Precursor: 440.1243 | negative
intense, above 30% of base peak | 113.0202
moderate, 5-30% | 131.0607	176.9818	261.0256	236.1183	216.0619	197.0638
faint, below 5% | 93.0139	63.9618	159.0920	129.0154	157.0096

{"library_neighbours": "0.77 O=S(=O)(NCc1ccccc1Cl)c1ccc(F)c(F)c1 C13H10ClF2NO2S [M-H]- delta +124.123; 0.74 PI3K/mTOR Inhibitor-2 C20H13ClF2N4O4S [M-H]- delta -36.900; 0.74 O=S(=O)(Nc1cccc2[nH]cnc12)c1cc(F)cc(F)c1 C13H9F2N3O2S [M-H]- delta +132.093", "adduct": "[M-H]-", "neutral_mass": "441.1323", "formula": "C23H21F2N3O2S", "groups": "aniline nitrogen, sulfonamide, benzene ring, imidazole, aryl fluoride", "smiles": "c1(CCc2ccccc2NS(=O)(=O)c2cc(F)ccc2F)nc2ccccc2n1CC", "name": "N-{2-[2-(1-ETHYL-1H-1,3-BENZODIAZOL-2-YL)ETHYL]PHENYL}-2,5-DIFLUOROBENZENE-1-SULFONAMIDE", "instrument": "Orbitrap ID-X", "collision_energy": "NCE 60"}
